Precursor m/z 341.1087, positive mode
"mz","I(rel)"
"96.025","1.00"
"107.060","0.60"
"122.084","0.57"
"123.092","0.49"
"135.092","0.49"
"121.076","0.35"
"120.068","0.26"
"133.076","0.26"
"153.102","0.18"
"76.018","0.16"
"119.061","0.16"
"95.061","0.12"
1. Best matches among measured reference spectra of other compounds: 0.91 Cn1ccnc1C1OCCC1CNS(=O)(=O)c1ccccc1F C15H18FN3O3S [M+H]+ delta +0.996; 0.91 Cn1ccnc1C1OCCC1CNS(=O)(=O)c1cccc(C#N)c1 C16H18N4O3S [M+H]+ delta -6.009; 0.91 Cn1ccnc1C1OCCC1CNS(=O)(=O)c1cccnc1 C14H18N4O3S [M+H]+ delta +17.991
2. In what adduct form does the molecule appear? [M+H]+
3. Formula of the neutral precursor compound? C14H17FN4O3S
4. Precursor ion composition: C14H18FN4O3S+
5. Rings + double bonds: 8
6. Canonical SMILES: Cn1ccnc1C1OCCC1CNS(=O)(=O)c1cncc(F)c1
7. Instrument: Bruker timsTOF Pro 2
8. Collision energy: 60 eV
9. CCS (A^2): 173.0
